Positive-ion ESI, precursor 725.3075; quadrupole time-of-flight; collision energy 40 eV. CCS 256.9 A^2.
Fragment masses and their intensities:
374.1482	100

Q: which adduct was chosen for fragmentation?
[2M+Na]+
Molecular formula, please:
C20H21N3O3
Write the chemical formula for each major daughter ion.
374.1482 C20H21N3NaO3+
